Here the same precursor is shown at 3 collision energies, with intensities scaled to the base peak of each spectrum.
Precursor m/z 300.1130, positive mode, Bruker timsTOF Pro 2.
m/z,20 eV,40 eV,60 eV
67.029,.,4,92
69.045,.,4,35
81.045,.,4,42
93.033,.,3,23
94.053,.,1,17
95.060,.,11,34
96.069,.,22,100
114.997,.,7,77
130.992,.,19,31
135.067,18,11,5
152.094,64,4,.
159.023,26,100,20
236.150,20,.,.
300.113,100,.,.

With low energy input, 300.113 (C11H18N5O3S+) is the prominent product ion; with high energy input, 96.069 (C5H8N2+) is.
1. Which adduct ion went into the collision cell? [M+H]+
2. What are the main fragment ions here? 159.023 C5H7N2O2S+, 130.992 C3H3N2O2S+, 114.997 C3H3N2OS+, 96.069 C5H8N2+, 95.060 C5H7N2+, 94.053 C5H6N2+, 81.045 C4H5N2+, 69.045 C3H5N2+
3. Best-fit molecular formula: C11H17N5O3S
4. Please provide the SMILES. CCn1cc(S(=O)(=O)Nc2noc(C(C)(C)C)n2)cn1
